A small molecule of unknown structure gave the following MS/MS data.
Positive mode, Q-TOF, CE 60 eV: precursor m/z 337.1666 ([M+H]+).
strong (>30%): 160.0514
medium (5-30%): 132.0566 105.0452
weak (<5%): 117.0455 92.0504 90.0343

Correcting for [M+H]+, the parent compound comes out at 337.1666 - 1.0073 = 336.1593 Da.
Mass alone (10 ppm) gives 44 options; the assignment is C19H20N4O2, error +2.1 ppm, RDBE 12.
Proposed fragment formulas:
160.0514 C8H6N3O+, loss of C11H15NO
132.0566 C7H6N3+, loss of C12H15NO2
117.0455 C7H5N2+, loss of C12H16N2O2
105.0452 C6H5N2+, loss of C13H16N2O2
92.0504 C6H6N+, loss of C13H15N3O2
This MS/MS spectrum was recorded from O=C(Nc1nc2ccccc2n1C1CCCC1)c1cc(C2CC2)on1, which has the formula C19H20N4O2.
